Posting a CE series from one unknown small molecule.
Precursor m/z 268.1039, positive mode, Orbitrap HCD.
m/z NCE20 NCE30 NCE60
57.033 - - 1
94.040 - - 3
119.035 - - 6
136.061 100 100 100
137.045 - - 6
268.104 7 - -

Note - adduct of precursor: [M+H]+. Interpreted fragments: 136.061 C5H6N5+. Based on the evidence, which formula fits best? C10H13N5O4. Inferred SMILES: Nc1ncnc2c1ncn2C1OC(CO)C(O)C1O. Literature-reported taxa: Crocus sativus, Ophiocordyceps sinensis, Panax ginseng, Isatis tinctoria and others.
